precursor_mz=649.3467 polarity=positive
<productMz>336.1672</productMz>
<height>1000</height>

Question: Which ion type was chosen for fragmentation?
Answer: [2M+Na]+
Question: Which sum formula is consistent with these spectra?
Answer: C18H23N3O2
Question: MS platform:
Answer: Bruker timsTOF Pro 2
Question: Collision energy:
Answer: 60 eV
Question: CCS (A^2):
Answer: 263.0
